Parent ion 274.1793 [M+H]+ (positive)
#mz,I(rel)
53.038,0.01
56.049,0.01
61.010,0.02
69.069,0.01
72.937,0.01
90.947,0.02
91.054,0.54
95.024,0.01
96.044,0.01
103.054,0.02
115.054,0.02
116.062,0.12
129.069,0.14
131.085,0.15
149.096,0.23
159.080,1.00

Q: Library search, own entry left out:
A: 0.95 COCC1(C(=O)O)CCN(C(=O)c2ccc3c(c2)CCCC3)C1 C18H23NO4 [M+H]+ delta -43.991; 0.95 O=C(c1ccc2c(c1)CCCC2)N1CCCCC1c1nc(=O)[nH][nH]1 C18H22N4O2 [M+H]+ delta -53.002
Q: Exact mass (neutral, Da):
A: 273.1729
Q: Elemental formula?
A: C17H23NO2
Q: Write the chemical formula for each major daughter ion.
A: 159.080 C11H11O+; 131.085 C10H11+; 129.069 C10H9+; 116.062 C9H8+; 91.054 C7H7+
Q: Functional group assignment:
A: amide; alcohol; benzene ring; piperidine
Q: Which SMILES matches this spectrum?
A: OC1(C)CCCN(C(=O)c2ccc3c(c2)CCCC3)C1
Q: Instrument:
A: Orbitrap ID-X
Q: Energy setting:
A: NCE 60%
